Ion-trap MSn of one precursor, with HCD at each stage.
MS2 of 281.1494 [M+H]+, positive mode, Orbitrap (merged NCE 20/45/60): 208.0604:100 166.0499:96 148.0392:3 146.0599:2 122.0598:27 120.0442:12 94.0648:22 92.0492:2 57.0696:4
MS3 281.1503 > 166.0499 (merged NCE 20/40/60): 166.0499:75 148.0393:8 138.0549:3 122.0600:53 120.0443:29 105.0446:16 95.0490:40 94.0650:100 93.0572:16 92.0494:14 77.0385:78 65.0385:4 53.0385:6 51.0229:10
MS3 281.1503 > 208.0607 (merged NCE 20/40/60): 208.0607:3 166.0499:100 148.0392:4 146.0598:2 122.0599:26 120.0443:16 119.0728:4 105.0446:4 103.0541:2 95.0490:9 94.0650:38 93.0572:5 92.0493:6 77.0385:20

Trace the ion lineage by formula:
C14H21N2O4+ -(C4H11N)-> C10H10NO4+
What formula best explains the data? C14H20N2O4
Structure, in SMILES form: c1cc(NC(=O)OC(C)(C)C)ccc1C(N)CC(=O)O
